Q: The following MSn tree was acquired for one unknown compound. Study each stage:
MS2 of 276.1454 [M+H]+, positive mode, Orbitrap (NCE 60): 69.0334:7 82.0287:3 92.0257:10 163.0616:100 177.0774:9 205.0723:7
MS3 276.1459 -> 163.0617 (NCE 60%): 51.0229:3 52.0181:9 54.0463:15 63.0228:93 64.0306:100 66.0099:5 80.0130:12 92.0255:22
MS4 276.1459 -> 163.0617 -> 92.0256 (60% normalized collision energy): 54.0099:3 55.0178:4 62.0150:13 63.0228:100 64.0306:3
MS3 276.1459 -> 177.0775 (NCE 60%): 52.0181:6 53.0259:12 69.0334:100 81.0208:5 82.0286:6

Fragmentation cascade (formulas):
C13H18N5O2+ -(C6H11NO)-> C7H7N4O+ -(CH3N4)-> C6H4O+
C13H18N5O2+ -(C5H9NO)-> C8H9N4O+
Identify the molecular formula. C13H17N5O2. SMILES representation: COc1ccc2nnc(CCC(=O)N3CCCC3)n2n1.
